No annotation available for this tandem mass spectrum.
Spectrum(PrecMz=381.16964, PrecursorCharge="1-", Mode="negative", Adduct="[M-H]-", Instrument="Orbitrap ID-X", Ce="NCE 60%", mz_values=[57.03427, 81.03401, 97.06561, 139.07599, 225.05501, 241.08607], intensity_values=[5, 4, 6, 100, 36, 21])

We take [M-H]-, so the intact neutral weighs 381.16964 + 1.0073 = 382.1769 Da.
Mass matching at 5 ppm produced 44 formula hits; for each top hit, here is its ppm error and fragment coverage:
C14H25F3N6OS +1.7 ppm, 100%
C13H24F2N6O5 -1.9 ppm, 100%
C21H28F2O2S -2.3 ppm, 100%
C23H26O5 -2.9 ppm, 100%
C19H22N6O3 +4.1 ppm, 100%
Result: C23H26O5 (-2.9 ppm, RDBE 11). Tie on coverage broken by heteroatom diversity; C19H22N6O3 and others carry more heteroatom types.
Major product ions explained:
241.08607 C15H13O3-, loss of C8H12O2
225.05501 C14H9O3-, loss of C9H16O2
139.07599 C8H11O2-, loss of C15H14O3
97.06561 C6H9O-, loss of C17H16O4
81.03401 C5H5O-, loss of C18H20O4
57.03427 C3H5O-, loss of C20H20O4
Everything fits CC1(C)CC(=O)C2=C(C1)OC1=C(C(=O)CC(C)(C)C1)C2c1ccc(O)cc1O, a C23H26O5 molecule.
